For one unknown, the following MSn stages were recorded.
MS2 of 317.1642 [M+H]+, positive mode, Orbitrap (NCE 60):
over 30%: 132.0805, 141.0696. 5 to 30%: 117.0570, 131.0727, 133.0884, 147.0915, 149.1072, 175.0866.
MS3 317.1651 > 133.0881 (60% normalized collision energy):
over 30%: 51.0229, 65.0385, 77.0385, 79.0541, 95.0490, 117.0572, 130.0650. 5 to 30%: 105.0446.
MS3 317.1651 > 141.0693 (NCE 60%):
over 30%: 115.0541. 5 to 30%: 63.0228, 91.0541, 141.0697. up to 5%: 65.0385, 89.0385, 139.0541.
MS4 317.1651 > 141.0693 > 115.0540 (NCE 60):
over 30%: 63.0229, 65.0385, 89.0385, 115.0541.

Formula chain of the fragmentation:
C21H21N2O+ -(C12H10NO)-> C9H11N+
C21H21N2O+ -(C10H12N2O)-> C11H9+ -(C2H2)-> C9H7+
Formula	C21H20N2O
Smiles	O=C(Cc1cccc2ccccc12)NCc1ccc(C2CC2)nc1
